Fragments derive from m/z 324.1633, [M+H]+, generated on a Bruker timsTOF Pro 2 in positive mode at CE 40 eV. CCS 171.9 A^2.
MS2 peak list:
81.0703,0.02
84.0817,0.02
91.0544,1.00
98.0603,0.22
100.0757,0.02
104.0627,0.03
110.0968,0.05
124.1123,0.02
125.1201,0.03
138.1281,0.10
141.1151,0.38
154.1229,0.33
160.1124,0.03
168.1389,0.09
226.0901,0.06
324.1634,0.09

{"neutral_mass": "323.1555", "precursor_ion": "C17H26NO3S+", "fragments": "154.1229 C9H16NO+, 141.1151 C8H15NO+, 138.1281 C9H16N+, 98.0603 C5H8NO+, 91.0544 C7H7+", "diagnostic_ions": "91.0544 = benzyl/tropylium", "formula": "C17H25NO3S", "rdbe": "6", "groups": "tertiary amine, benzene ring, morpholine", "smiles": "O=S(=O)(CCN1CCOC2CCCCC21)Cc1ccccc1", "name": "4-(2-phenylmethanesulfonylethyl)-octahydro-2H-1,4-benzoxazine"}
